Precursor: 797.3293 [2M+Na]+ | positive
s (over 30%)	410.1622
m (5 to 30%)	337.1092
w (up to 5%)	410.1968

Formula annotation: C19H22FN5O3
MS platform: Bruker timsTOF Pro 2
Which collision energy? 60 eV
CCS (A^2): 287.9
